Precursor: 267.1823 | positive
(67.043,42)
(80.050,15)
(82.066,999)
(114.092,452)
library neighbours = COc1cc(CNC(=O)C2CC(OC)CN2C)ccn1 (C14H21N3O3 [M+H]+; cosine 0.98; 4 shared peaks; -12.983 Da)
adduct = [M+H]+
formula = C13H22N4O2
groups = amide, methoxy, tertiary amine, pyrrolidine, pyrazole
smiles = COC1CC(C(=O)NCCn2cc(C)cn2)N(C)C1
instrument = Bruker timsTOF Pro 2
collision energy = 40 eV
ccs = 161.5
